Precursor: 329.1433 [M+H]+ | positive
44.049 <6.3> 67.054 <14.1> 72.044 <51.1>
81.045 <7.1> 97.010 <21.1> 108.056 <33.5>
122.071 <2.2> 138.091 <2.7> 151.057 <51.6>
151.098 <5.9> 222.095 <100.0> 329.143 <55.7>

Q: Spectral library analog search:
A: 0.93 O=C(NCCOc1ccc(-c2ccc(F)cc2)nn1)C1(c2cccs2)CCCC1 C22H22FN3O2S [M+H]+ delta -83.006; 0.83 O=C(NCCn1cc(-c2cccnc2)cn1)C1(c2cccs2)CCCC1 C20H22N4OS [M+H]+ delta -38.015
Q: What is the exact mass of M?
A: 328.1358
Q: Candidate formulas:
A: C18H26Cl2O (-0.1 ppm), C17H20N4OS (+0.7 ppm), C11H23Cl2FN6 (+4.6 ppm); 24 CHNOPSFCl formulas within 5 ppm
Q: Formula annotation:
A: C17H20N4OS
Q: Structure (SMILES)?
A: O=C(NCCn1ccn2nccc12)C1(c2cccs2)CCCC1
Q: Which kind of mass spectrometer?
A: Orbitrap ID-X
Q: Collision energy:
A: NCE 20/30/60 merged
